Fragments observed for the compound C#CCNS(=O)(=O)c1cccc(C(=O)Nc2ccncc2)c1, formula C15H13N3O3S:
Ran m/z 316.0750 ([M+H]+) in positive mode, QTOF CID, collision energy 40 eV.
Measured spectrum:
ProductMz	Rel. Int. [%]
77.038	13
96.045	100
103.054	29
105.033	38
115.055	25
130.065	18
168.996	20
222.022	18
